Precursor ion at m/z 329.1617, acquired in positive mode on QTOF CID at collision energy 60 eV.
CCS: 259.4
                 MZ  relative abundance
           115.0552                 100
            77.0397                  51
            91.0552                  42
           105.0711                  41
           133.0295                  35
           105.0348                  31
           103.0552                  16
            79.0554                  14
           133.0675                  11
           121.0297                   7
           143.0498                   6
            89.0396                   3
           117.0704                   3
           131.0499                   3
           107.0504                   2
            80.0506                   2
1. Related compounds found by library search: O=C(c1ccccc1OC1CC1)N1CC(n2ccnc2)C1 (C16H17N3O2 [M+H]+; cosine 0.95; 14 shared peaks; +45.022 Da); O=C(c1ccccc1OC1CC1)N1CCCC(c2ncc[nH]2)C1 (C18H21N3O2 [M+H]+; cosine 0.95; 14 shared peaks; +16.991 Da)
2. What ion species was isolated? [M+H]+
3. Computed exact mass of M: 328.1535
4. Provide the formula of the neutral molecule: C17H20N4O3
5. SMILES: COC1CN(C(=O)c2ccccc2OC2CC2)CC1c1c[nH]nn1
6. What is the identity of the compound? 4-[(3S,4S)-1-(2-cyclopropoxybenzoyl)-4-methoxypyrrolidin-3-yl]-1H-1,2,3-triazole
